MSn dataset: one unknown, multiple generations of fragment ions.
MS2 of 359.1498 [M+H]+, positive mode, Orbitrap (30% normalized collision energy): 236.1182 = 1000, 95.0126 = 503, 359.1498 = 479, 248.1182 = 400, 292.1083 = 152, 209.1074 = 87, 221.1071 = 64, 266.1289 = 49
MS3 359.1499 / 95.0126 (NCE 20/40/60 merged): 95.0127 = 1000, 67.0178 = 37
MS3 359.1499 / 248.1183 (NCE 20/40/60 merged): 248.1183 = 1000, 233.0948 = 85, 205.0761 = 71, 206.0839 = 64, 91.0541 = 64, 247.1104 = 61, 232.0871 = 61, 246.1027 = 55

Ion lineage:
C21H19N4O2+, minus C16H16N4 gives C5H3O2+
C21H19N4O2+, minus C5H5NO2 gives C16H14N3+
FORMULA	C21H18N4O2
SMILES	Cc1ccccc1-n1nc2c(c1-n1cccc1)CN(C(=O)c1ccco1)C2
